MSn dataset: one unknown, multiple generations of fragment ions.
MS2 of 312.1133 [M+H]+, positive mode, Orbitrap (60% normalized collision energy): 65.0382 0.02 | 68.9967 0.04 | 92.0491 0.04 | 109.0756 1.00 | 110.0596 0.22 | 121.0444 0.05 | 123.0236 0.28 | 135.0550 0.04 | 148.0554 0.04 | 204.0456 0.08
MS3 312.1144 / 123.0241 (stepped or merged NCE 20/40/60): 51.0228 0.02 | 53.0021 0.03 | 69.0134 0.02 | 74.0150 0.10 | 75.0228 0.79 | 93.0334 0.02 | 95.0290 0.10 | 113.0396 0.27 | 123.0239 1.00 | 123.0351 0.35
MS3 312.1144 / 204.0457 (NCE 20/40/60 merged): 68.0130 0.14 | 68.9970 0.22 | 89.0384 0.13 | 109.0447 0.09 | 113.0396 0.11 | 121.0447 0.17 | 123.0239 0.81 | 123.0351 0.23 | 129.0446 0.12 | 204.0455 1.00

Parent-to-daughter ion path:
C17H15FN3O2+, minus C6H8N2 gives C11H7FNO2+
Question: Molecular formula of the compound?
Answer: C17H14FN3O2
Question: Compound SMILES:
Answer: Cc1cccnc1NC(=O)Cc1cc(-c2ccccc2F)on1
